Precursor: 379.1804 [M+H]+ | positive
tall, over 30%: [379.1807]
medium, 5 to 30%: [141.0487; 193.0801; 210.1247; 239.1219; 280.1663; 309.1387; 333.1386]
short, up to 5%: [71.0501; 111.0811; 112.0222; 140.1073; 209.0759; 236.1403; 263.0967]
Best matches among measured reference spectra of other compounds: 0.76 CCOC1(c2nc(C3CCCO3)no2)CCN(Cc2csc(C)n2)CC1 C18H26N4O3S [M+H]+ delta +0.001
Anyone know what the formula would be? C18H26N4O3S
NEUTRAL_LOSSES: C2H6O (ethanol) to 333.1386
Top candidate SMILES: CCOC1(c2nc(C3CCCO3)no2)CCN(Cc2nc(C)cs2)CC1
MS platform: Bruker timsTOF Pro 2
Energy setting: 20 eV
Collision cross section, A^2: 196.9
